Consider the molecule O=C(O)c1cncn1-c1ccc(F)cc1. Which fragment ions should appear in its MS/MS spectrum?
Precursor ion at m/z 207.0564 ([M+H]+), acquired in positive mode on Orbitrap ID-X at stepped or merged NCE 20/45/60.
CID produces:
Mass	Abund
75.023	2
95.024	3
107.029	3
109.045	25
122.040	7
123.035	3
134.040	19
135.048	8
136.056	19
161.051	4
163.067	15
207.056	100
